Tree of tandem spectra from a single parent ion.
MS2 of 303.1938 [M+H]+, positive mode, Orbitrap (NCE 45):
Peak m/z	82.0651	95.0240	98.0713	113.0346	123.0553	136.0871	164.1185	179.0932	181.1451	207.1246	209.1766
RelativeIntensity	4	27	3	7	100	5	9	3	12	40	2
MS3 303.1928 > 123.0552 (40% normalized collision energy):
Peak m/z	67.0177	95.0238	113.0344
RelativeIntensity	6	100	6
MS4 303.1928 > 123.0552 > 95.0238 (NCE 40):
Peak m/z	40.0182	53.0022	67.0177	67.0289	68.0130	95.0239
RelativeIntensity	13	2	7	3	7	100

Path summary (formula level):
C15H23N6O+ -(C9H16N4)-> C6H7N2O+ -(C2H4)-> C4H3N2O+
Question: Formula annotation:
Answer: C15H22N6O
Question: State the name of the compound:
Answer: 1-(1-ETHYL-1H-PYRAZOLE-5-CARBONYL)-4-(4-ETHYL-4H-1,2,4-TRIAZOL-3-YL)PIPERIDINE
Question: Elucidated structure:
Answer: CCn1cnnc1C1CCN(C(=O)c2ccnn2CC)CC1
